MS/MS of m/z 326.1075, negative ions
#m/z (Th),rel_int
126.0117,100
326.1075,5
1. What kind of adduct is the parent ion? [M-H]-
2. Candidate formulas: C17H23Cl2NO (-2.7 ppm), C18H18ClN3O (+2.9 ppm), C11H20F2N3O4P (-3.6 ppm), C9H19F5N3O2P (+3.9 ppm); 23 CHNOPSFCl formulas within 5 ppm
3. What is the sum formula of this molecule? C18H18ClN3O
4. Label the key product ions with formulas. 126.0117 C6H5ClN-
5. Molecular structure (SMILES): Cc1cc2cc(CNC(=O)Nc3ccc(Cl)cc3)ccc2n1C
6. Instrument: Orbitrap ID-X
7. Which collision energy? NCE 20%
